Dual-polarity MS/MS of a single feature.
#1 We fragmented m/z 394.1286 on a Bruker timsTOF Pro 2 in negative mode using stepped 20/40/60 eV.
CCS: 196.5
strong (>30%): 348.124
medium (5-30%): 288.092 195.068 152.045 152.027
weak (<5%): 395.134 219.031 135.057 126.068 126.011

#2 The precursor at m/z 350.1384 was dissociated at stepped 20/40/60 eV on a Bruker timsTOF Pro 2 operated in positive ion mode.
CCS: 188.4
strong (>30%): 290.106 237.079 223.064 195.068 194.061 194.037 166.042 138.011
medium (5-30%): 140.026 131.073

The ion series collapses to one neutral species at 349.1304 from 394.1286 as [M+HCOO]-; 349.1311 from 350.1384 as [M+H]+.
MolecularFormula:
C16H20ClN5O2
Annotated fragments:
from the [M+HCOO]- precursor, 348.124 C16H19ClN5O2-, 152.045 C6H6N3O2-, 152.027 C8H7ClN-
Putative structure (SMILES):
COCc1cn(CC(=O)N2CCN(c3cccc(Cl)c3)CC2)nn1
Compound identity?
1-[4-(3-chlorophenyl)piperazin-1-yl]-2-[4-(methoxymethyl)-1H-1,2,3-triazol-1-yl]ethan-1-one
